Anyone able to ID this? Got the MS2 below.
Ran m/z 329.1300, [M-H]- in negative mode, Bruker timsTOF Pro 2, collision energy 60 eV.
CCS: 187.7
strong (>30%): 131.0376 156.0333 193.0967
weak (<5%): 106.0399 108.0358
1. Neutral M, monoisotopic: 330.1380
2. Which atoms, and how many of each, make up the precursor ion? C18H18FN2O3-
3. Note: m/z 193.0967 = C10H13N2O2-
4. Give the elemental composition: C18H19FN2O3
5. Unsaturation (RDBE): 10
6. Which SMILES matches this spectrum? O=C(Nc1cc(-c2ccccc2F)on1)C1CC1C1CCOCC1
